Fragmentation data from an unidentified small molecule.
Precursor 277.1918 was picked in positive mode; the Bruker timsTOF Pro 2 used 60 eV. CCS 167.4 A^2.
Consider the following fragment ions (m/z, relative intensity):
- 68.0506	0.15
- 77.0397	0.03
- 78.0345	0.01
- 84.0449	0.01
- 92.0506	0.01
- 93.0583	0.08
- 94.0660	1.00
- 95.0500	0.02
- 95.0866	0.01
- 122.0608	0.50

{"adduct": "[M+H]+", "neutral_mass": "276.1838", "precursor_ion": "C16H25N2O2+", "fragments": "122.0608 C7H8NO+; 94.0660 C6H8N+; 93.0583 C6H7N+; 68.0506 C4H6N+", "formula": "C16H24N2O2", "rdbe": "6", "groups": "alcohol, tertiary amine", "smiles": "OCCN(Cc1cnc(C2CC2)o1)C1CC2CCC1C2"}
